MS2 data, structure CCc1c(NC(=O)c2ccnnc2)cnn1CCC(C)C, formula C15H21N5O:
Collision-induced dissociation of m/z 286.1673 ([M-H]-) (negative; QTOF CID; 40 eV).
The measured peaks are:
Major [>30%]: [79.0299]
Moderate [5-30%]: [136.0512, 215.0817]
CCS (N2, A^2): 176.7
